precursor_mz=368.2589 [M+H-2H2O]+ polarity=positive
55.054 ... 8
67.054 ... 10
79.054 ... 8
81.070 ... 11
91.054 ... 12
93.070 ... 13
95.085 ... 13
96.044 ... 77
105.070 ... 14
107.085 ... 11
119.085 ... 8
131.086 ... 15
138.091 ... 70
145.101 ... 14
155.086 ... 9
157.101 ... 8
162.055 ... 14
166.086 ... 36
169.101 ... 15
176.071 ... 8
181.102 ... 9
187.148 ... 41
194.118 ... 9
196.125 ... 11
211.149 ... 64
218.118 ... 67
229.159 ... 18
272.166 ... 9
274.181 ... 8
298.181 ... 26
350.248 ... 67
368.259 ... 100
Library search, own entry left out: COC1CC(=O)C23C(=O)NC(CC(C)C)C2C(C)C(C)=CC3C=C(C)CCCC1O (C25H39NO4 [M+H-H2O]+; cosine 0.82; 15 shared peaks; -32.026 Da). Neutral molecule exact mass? 403.2723. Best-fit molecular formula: C24H37NO4. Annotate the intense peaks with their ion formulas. 218.118 C13H16NO2+, 211.149 C16H19+, 96.044 C5H6NO+. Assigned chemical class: Organoheterocyclic compounds > Isoindoles and derivatives > Isoindolines. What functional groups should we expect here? lactam; ketone; alcohol; methoxy. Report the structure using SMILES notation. COC1CC(=O)C23C(=O)NC(CC(C)C)C2C(C)C(C)=CC3C=C(C)CCC1O. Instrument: Orbitrap ID-X. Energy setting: NCE 20/30/60 merged.
